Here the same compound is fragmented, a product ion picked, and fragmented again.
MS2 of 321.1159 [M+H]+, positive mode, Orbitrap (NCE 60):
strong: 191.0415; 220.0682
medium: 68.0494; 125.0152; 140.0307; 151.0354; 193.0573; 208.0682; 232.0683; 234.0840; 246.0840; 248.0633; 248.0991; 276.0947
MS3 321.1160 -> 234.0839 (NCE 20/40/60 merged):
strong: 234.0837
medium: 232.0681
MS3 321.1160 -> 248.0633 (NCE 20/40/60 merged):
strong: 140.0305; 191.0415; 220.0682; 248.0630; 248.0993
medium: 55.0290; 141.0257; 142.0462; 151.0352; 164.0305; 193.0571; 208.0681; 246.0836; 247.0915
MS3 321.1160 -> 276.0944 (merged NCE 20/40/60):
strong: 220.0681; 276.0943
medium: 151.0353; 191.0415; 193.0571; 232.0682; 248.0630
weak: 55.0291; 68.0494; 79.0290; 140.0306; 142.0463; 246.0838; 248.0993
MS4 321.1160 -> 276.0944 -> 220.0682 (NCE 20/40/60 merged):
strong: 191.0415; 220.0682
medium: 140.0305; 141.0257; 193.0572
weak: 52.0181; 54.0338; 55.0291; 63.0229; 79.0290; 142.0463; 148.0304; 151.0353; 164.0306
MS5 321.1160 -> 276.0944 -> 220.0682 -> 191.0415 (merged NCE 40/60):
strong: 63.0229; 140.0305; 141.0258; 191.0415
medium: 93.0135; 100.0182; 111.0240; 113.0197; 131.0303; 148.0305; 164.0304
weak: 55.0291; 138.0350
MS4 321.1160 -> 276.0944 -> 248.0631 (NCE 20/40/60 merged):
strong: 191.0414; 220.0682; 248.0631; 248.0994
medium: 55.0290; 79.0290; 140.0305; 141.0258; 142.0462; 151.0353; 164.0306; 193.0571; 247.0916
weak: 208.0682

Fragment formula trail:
C15H15F2N4O2+ -(C3H5NO2)-> C12H10F2N3+
C15H15F2N4O2+ -(C3H7NO)-> C12H8F2N3O+
C15H15F2N4O2+ -(CH3NO)-> C14H12F2N3O+ -(C3H4O)-> C11H8F2N3+ -(CH3N)-> C10H5F2N2+
C15H15F2N4O2+ -(CH3NO)-> C14H12F2N3O+ -(C2H4)-> C12H8F2N3O+
Formula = C15H14F2N4O2
Smiles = NC(=O)C1CN(c2ccc(-c3c(F)cccc3F)nn2)CCO1
